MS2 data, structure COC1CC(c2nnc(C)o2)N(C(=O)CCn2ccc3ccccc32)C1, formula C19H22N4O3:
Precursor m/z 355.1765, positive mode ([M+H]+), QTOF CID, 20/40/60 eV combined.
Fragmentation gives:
strong (>30%): 100.076 [C5H10NO+] 130.066 [C9H8N+] 355.177 [C19H23N4O3+]
medium (5-30%): 68.051 [C4H6N+] 172.076 [C11H10NO+] 184.109 [C8H14N3O2+] 239.119 [C15H15N2O+] 271.145 [C16H19N2O2+]
